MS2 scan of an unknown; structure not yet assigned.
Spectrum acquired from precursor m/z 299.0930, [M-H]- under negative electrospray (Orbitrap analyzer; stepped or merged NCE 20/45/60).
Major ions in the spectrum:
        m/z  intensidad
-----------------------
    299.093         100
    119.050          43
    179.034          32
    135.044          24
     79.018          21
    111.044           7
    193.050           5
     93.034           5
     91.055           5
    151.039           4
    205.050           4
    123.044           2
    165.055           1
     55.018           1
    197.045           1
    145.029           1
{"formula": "C17H16O5", "name": "Farrerol", "smiles": "c1(C2CC(=O)c3c(O)c(C)c(O)c(C)c3O2)ccc(O)cc1", "reported_from": "Rhododendron dauricum, Rhododendron farrerae and others"}
